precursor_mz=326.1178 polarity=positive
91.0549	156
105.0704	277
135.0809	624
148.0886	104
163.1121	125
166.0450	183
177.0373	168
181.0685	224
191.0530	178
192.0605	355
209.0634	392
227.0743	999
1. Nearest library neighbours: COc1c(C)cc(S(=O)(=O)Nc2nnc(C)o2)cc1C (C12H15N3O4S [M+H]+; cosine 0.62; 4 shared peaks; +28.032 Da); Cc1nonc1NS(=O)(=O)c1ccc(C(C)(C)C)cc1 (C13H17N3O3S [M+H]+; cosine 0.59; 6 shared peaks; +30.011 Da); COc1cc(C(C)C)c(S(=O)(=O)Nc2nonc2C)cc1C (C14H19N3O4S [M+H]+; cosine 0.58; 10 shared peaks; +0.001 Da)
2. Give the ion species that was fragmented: [M+H]+
3. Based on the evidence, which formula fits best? C14H19N3O4S
4. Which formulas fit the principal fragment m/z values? 227.0743 C11H15O3S+; 209.0634 C11H13O2S+; 105.0704 C8H9+
5. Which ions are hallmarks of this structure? 91.0549 = benzyl/tropylium
6. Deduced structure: S(=O)(=O)(Nc1nnc(C)o1)c1cc(C)c(OC)cc1C(C)C
7. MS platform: Bruker timsTOF Pro 2
8. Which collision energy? stepped 20/40/60 eV
9. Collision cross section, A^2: 176.9
